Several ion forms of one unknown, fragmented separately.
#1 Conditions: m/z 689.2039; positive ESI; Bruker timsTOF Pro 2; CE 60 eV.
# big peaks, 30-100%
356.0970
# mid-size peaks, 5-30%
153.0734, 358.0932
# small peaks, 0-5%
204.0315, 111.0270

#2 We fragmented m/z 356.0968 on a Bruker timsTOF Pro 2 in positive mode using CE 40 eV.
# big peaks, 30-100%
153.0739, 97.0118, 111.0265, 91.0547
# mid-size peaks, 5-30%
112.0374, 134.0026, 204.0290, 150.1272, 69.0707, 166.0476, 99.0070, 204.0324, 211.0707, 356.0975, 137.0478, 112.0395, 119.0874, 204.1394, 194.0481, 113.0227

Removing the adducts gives 333.1073 from 689.2039 as [2M+Na]+; 333.1076 from 356.0968 as [M+Na]+.
Question: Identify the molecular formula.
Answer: C14H23NO4S2
Question: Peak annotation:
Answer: from the [M+Na]+ precursor, 194.0481 C6H12NO4S+, 153.0739 C9H13S+, 134.0026 C5H5NNaS+, 97.0118 C5H5S+, 69.0707 C5H9+
Question: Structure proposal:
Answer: COCCS(=O)(=O)CC(=O)NC(c1cccs1)C(C)(C)C
